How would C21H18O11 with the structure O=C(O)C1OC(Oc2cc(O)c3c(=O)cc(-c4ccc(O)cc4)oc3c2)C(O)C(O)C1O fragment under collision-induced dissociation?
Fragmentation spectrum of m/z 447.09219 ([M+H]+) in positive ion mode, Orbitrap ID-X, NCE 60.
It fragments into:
    mz[119.04916] = 31
    mz[153.01821] = 78
    mz[271.06005] = 1000
